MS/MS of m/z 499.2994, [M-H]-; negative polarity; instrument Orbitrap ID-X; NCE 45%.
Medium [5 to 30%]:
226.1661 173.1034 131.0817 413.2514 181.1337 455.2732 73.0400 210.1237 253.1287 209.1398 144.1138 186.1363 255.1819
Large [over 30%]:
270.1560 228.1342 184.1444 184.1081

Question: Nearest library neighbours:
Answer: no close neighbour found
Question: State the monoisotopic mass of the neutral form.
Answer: 500.3071
Question: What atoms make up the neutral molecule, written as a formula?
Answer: C21H40N8O6
Question: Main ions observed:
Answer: 455.2732 C19H35N8O5-, 413.2514 C18H33N6O5-, 270.1560 C11H20N5O3-, 255.1819 C12H23N4O2-, 186.1363 C7H16N5O-, 144.1138 C6H14N3O-
Question: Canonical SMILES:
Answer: CC(O)C(N)C(=O)NC(CCCCN)C(=O)N1CCCC1C(=O)NC(CCCN=C(N)N)C(=O)O
Question: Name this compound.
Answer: Tuftsin
